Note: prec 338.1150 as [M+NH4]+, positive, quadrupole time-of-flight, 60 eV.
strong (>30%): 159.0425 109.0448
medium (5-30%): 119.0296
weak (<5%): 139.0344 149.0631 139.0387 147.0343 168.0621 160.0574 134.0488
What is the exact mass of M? 320.0806
Composition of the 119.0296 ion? C8H4F+
Name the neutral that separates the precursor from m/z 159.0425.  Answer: C5H13N3O2S
What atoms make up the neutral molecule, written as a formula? C13H15F3N2O2S
Total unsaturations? 6
Inferred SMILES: CCN(CCC#N)S(=O)(=O)Cc1ccccc1C(F)(F)F
